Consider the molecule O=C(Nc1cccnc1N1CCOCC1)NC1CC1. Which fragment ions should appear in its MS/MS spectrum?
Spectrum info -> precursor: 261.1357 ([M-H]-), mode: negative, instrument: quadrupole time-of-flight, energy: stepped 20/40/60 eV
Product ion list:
Large: 178.098 [C9H12N3O-] 132.057 [C7H6N3-] 118.041 [C6H4N3-] 109.040
Medium: 261.135 [C13H17N4O2-] 150.102 [C8H12N3-] 146.072 [C8H8N3-] 134.075 131.048
Small: 176.082 [C9H10N3O-] 133.067 133.053 122.072 [C6H8N3-] 78.035 [C5H4N-]
CCS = 162.9
